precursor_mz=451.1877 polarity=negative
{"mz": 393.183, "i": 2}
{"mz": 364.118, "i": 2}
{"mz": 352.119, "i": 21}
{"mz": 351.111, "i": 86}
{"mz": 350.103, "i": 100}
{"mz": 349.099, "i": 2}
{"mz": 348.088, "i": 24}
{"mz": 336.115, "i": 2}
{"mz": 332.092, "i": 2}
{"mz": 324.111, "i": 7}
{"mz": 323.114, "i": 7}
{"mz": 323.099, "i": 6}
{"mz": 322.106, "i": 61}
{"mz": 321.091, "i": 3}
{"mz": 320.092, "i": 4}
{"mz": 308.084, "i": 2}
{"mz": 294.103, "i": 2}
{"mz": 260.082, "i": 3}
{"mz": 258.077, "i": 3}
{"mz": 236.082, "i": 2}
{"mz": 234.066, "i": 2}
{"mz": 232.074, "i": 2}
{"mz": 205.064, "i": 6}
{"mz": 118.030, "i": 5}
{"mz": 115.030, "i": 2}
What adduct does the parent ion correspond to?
[M-H]-
Exact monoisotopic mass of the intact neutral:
452.1961
What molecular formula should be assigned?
C26H24N6O2
Which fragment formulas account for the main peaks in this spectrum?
352.119 C21H14N5O-; 350.103 C21H12N5O-; 260.082 C16H10N3O-; 205.064 C13H7N3-; 118.030 C7H4NO-
Assign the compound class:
Organoheterocyclic compounds > Diazanaphthalenes > Benzodiazines
Structure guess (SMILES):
CC(C)NC(=O)COc1cccc(-c2nc(Nc3ccc4[nH]ncc4c3)c3ccccc3n2)c1
Instrument:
Orbitrap ID-X
Collision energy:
NCE 60%
